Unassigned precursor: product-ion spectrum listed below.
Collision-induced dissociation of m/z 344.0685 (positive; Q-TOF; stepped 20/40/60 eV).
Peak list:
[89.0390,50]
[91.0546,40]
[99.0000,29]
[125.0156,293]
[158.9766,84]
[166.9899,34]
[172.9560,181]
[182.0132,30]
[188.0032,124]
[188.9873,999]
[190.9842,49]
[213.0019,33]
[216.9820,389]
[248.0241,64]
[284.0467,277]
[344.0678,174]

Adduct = [M+H]+
Formula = C13H15Cl2N5O2
Smiles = COC(=O)C(c1ccc(Cl)c(Cl)c1)N(C)Cc1nnn(C)n1
